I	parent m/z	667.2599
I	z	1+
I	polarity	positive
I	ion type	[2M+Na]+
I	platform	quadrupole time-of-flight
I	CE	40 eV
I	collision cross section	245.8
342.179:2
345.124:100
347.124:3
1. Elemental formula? C16H22N2O3S
2. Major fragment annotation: 345.124 C16H22N2NaO3S+
